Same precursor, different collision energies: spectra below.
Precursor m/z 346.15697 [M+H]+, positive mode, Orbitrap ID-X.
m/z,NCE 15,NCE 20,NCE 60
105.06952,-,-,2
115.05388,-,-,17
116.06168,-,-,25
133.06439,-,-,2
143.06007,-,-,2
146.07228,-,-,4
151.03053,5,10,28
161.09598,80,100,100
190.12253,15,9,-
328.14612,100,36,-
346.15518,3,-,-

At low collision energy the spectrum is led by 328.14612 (C20H23ClNO+); at high energy, 161.09598 (C11H13O+) takes over.
{"fragments": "328.14612 C20H23ClNO+; 190.12253 C12H16NO+; 161.09598 C11H13O+; 151.03053 C9H8Cl+; 116.06168 C9H8+; 115.05388 C9H7+", "formula": "C20H24ClNO2", "smiles": "CC(C)(C)c1ccc(C(=O)NCCC(O)c2cccc(Cl)c2)cc1"}
